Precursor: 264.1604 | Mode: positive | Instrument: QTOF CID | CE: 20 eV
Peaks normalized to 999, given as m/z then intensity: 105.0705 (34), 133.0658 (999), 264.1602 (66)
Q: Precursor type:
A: [M+H]+
Q: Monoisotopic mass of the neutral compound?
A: 263.1521
Q: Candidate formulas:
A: C15H21NO3 (+3.7 ppm), C13H18FN5 (-5.7 ppm), C10H22ClN5O (+7.0 ppm); 9 CHNOPSFCl formulas within 10 ppm
Q: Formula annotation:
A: C15H21NO3
Q: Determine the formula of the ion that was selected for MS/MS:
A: C15H22NO3+
Q: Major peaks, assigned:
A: 133.0658 C9H9O+; 105.0705 C8H9+
Q: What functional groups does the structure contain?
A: amide, methoxy, benzene ring, morpholine
Q: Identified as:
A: 4-(3,4-dimethylbenzoyl)-2-(methoxymethyl)morpholine
Q: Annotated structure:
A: COCC1CN(C(=O)c2ccc(C)c(C)c2)CCO1
